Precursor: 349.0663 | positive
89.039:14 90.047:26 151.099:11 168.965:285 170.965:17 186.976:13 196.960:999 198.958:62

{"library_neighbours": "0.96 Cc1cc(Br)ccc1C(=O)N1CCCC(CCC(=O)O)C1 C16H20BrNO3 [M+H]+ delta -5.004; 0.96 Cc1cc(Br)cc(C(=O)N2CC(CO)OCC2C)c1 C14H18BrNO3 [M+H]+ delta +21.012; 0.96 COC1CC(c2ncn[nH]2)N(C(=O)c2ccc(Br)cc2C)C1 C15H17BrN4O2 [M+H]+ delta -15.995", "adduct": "[M+H]+", "formula": "C15H17BrN4O", "precursor_ion": "C15H18BrN4O+", "fragments": "196.960 C8H6BrO+; 168.965 C7H6Br+", "groups": "amide; benzene ring; piperidine; aryl bromide", "smiles": "c1(Br)cc(C(=O)N2CCCCC2c2nc[nH]n2)ccc1C", "name": "1-(3-bromo-4-methylbenzoyl)-2-(1H-1,2,4-triazol-3-yl)piperidine", "instrument": "Bruker timsTOF Pro 2", "collision_energy": "40 eV", "ccs": "173.0"}
